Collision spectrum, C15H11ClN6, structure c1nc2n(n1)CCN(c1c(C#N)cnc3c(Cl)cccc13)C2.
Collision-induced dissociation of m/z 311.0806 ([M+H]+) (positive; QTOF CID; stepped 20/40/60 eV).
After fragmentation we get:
mz 311.081 abund 100 | mz 216.033 abund 56 | mz 180.056 abund 19 | mz 153.046 abund 7 | mz 207.080 abund 6 | mz 188.015 abund 5 | mz 242.049 abund 5 | mz 181.065 abund 4 | mz 230.048 abund 4 | mz 194.073 abund 4 | mz 154.053 abund 4 | mz 96.055 abund 3 | mz 215.036 abund 3 | mz 215.026 abund 3 | mz 284.071 abund 3 | mz 259.086 abund 3 | mz 215.040 abund 2 | mz 193.067 abund 2
